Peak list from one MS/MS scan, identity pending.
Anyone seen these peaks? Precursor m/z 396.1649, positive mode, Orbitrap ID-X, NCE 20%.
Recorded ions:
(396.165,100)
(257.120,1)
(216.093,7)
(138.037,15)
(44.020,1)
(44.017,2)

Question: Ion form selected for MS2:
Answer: [M+H]+
Question: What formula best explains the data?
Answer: C21H22FN5S
Question: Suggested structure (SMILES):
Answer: Fc1c(-c2ccccc2)ncnc1N1CCN(Cc2csc(C3CC3)n2)CC1
